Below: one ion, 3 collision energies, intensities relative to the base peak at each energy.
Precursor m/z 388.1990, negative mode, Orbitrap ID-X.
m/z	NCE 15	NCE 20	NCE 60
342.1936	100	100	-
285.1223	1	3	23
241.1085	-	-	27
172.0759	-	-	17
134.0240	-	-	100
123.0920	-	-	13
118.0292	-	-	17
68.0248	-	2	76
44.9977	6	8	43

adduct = [M+HCOO]-
fragments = 342.1936 C18H24N5O2-; 241.1085 C13H13N4O-; 118.0292 C7H4NO-; 68.0248 C2H2N3-
formula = C18H25N5O2
smiles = CCCCOc1ccc(NC(=O)N2CCC(n3ccnn3)CC2)cc1
